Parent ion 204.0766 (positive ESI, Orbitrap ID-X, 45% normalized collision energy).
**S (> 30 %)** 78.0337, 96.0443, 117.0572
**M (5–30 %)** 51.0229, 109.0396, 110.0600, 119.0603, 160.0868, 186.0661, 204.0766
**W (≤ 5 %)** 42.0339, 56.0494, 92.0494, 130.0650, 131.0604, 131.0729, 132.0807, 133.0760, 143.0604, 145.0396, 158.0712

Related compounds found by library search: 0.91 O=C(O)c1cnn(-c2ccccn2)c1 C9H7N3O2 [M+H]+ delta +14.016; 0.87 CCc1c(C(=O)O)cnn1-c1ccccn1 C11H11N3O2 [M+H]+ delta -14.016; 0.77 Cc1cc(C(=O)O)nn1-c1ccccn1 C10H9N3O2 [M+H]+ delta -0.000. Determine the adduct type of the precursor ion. [M+H]+. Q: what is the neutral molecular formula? C10H9N3O2. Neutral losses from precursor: H2O (water) to 186.0661; CO2 (carbon dioxide) to 160.0868. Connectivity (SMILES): Cc1c(C(=O)O)cnn1-c1ccccn1.
